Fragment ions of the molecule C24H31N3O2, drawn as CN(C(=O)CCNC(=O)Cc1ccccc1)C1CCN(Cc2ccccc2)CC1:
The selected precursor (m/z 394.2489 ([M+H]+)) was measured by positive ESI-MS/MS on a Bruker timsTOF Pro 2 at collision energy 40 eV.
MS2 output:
259.1811 (5, C16H23N2O+), 205.1698 (4, C13H21N2+), 190.0869 (7, C11H12NO2+), 174.1285 (100, C12H16N+), 148.0768 (5, C9H10NO+), 120.0815 (7, C8H10N+), 91.0549 (97, C7H7+), 72.0447 (3, C3H6NO+)
Collision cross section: 191.9
